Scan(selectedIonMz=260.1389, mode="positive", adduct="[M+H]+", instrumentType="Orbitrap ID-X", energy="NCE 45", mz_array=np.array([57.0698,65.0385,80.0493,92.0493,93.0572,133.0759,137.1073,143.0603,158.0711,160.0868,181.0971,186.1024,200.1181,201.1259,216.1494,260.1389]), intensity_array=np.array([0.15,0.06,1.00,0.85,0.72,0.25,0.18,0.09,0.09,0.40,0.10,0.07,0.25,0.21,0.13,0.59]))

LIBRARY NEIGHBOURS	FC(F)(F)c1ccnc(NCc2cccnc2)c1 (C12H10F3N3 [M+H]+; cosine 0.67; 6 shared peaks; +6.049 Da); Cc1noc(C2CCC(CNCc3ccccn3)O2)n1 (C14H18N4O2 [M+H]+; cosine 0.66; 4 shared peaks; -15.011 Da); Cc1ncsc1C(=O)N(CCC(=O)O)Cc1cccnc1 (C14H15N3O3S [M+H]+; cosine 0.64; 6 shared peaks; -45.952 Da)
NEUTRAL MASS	259.1321
FORMULA	C14H17N3O2
FRAGMENTS	201.1259 C12H15N3+, 200.1181 C12H14N3+, 160.0868 C9H10N3+, 137.1073 C8H13N2+, 133.0759 C8H9N2+, 93.0572 C6H7N+, 92.0493 C6H6N+, 80.0493 C5H6N+
DIAGNOSTIC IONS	57.0698 = butyl cation
RDBE	8
GROUPS	carboxylic acid; pyridine; pyrazole
SMILES	CC(C)(C)c1cc(C(=O)O)nn1Cc1cccnc1
